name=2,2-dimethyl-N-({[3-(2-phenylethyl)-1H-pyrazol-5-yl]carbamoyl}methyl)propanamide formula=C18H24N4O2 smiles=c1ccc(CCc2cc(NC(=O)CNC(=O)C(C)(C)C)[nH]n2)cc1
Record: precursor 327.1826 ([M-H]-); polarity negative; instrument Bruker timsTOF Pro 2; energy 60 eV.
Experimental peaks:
212.081 = 0.12
186.105 = 1.00
184.088 = 0.18
140.071 = 0.71
121.029 = 0.80
108.054 = 0.10
105.033 = 0.17
96.081 = 0.21
95.049 = 0.62
94.041 = 0.39
91.056 = 0.09
82.041 = 0.23
